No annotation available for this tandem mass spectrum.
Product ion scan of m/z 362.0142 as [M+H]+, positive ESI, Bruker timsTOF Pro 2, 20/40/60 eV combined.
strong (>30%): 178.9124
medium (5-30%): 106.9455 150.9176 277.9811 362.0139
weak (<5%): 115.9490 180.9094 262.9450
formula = C13H13Cl2N3O3S
smiles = COC1CC(c2nnc(C)o2)N(C(=O)c2cc(Cl)sc2Cl)C1
